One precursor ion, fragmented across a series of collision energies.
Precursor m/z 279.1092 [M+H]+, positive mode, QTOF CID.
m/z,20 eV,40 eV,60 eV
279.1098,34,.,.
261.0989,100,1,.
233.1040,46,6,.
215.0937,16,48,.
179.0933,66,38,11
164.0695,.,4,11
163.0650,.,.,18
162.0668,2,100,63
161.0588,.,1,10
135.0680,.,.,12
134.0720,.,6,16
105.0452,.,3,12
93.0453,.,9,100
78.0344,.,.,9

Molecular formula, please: C12H14N4O4
Give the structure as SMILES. OC(=O)CCC(=O)Nc1ccc2c(n1)n(C)c(=O)n2C
